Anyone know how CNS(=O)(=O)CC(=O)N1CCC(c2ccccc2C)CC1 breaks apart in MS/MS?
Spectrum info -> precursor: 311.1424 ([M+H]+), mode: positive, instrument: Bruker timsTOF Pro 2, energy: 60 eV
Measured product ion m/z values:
idx,Peak m/z,height
1,77.039,0.08
2,79.055,0.06
3,91.055,0.37
4,105.070,1.00
5,115.055,0.40
6,117.070,0.54
7,119.086,0.08
8,128.062,0.07
9,129.071,0.38
10,131.086,0.31
11,144.094,0.18
12,159.118,0.08
